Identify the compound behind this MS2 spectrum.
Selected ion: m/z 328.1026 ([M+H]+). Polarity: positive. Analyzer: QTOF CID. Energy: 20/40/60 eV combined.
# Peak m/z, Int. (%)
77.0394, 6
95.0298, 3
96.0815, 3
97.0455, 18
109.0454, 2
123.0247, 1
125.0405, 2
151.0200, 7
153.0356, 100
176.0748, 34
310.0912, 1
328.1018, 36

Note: [M+H]+ assumed; M = 328.1026 - 1.0073 = 327.0953 Da.
Accurate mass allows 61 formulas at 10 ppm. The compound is C15H18FNO4S (+3.9 ppm, 7 rings plus double bonds).
With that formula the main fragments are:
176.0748 C7H14NO2S+, loss of C8H5FO2
153.0356 C8H6FO2+, loss of C7H13NO2S
151.0200 C8H4FO2+, loss of C7H15NO2S
97.0455 C6H6F+, loss of C9H13NO4S
96.0815 C6H10N+, loss of C9H9FO4S
95.0298 C6H4F+, loss of C9H15NO4S
These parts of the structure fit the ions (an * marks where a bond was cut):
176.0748 *N(CC=C)C1CCS(=O)(=O)C1
153.0356 *Cc1ccc(F)cc1C(=O)O
151.0200 *Cc1ccc(F)cc1C(=O)O
97.0455 *c1ccc(F)cc1*
It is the C15H18FNO4S compound drawn as C=CCN(Cc1ccc(F)cc1C(=O)O)C1CCS(=O)(=O)C1.
